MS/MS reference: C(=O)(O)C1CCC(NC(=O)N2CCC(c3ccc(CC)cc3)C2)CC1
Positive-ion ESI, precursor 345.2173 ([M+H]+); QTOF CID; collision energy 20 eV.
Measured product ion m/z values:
126.092 15
133.066 20
159.118 14
176.144 8
202.123 58
219.150 4
345.218 100
Collision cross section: 193.0
